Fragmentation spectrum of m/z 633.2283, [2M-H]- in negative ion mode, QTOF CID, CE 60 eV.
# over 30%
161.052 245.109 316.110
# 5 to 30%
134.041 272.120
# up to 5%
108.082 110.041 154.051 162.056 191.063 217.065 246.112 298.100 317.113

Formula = C16H16FN3O3
Groups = carboxylic acid; amide; benzene ring; pyrazole; aryl fluoride
Smiles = O=C(NC(CC1CC1)C(=O)O)c1cnn(-c2ccc(F)cc2)c1
